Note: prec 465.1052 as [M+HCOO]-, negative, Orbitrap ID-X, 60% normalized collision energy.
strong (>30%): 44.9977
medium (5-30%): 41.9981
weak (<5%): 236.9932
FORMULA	C21H22ClFN2O2S
DIAGNOSTIC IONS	41.9981 = cyanate
GROUPS	amide, benzene ring, aryl fluoride, aryl chloride
SMILES	CC(=O)NC1CCC(NC(=O)c2c(F)cccc2Sc2ccc(Cl)cc2)CC1
